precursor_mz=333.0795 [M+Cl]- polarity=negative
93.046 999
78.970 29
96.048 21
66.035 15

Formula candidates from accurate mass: C12H18N4O3S (+0.5 ppm), C10H23N2O4PS (-5.1 ppm), C19H19ClO (-7.9 ppm), C9H20Cl2N6O (+8.5 ppm), C11H21Cl2FN4 (-8.8 ppm); 38 CHNOPSFCl formulas within 10 ppm
Which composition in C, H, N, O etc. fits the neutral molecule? C12H18N4O3S
Assigned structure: CS(=O)(=O)N1CCC(NC(=O)Nc2ccncc2)CC1
MS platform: Bruker timsTOF Pro 2
CE: 60 eV
Collision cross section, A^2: 244.9
